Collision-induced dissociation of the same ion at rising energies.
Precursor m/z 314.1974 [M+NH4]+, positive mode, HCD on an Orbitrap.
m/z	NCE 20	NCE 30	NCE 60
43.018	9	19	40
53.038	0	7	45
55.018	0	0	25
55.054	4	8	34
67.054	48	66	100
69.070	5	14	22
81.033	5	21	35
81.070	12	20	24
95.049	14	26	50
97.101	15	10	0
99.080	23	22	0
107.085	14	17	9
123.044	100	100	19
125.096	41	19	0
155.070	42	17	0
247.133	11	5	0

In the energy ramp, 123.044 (C7H7O2+) starts as the base peak and 67.054 (C5H7+) ends as it.
Formula: C16H24O5
SMILES: C12(CCC(=O)C(OC)C1(O)C1(C)OC1CC=C(C)C)CO2
Record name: Ovalicin
